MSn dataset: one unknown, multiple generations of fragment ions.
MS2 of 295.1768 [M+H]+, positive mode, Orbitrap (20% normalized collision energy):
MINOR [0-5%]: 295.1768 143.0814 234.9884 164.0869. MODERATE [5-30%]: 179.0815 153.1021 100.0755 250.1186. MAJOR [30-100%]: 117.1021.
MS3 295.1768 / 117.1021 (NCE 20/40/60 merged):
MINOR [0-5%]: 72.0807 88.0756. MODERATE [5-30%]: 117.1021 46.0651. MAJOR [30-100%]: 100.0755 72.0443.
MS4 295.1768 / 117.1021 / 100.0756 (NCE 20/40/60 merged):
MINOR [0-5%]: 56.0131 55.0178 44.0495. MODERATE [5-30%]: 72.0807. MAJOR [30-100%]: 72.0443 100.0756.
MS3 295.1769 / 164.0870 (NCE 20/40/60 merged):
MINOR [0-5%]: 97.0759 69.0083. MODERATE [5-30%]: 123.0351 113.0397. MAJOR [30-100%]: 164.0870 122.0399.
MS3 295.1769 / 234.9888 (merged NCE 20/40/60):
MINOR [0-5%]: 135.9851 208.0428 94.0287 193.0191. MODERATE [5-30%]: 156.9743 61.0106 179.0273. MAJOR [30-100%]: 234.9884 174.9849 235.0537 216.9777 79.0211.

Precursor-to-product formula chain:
C14H23N4O3+, minus C9H10N2O2 gives C5H13N2O+, minus H3N gives C5H10NO+
Q: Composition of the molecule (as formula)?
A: C14H22N4O3
Q: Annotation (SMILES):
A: CN(C)C(=O)CCNC(=O)Nc1noc2c1CCCCC2
